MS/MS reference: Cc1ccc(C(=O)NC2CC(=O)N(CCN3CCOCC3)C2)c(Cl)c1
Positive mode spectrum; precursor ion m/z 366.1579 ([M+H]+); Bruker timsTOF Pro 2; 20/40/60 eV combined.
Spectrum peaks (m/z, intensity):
82.066[17] C5H8N+
110.061[100] C6H8NO+
114.092[4] C6H12NO+
153.011[4] C8H6ClO+
197.129[7] C10H17N2O2+
279.090[6] C14H16ClN2O2+
366.159[89] C18H25ClN3O3+
